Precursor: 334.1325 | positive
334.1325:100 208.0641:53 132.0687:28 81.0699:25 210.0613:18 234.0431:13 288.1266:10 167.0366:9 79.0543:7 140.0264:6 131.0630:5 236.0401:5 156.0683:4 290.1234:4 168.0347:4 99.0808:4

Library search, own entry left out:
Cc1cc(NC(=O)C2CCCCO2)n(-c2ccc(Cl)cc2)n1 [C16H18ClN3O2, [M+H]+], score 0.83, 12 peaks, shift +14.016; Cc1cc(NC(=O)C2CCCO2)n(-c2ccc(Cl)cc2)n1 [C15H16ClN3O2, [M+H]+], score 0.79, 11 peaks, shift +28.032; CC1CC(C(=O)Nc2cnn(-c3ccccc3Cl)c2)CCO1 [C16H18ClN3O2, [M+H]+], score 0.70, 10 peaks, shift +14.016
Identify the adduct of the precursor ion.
[M+H]+
Which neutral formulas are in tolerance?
C12H17F2N5O4 (+1.1 ppm), C17H20ClN3O2 (+2.5 ppm), C11H21F2NO8 (+5.1 ppm), C10H17ClFN9O (+7.1 ppm); 59 CHNOPSFCl formulas within 10 ppm
Elemental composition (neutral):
C17H20ClN3O2
Translate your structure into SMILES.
Cc1cc(NC(=O)C2CCC(C)(C)O2)n(-c2ccc(Cl)cc2)n1
MS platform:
Bruker timsTOF Pro 2
Which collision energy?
20/40/60 eV combined
Collision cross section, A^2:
178.5
